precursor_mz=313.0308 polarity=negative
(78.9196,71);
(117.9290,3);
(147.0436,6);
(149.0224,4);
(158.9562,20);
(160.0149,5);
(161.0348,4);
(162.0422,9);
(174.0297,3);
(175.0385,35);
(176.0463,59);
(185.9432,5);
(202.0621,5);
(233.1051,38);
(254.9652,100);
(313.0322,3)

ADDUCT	[M-H]-
NEUTRAL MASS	314.0378
FORMULA	C11H15BrN4O2
FRAGMENTS	254.9652 C8H6BrN3O2-; 176.0463 C8H6N3O2-; 78.9196 Br-
SMILES	Cc1n[nH]c(C(=O)N2CCCNC(=O)C2C)c1Br
NAME	(3S)-4-(4-bromo-3-methyl-1H-pyrazole-5-carbonyl)-3-methyl-1,4-diazepan-2-one
INSTRUMENT	Bruker timsTOF Pro 2
COLLISION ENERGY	40 eV
CCS	161.3
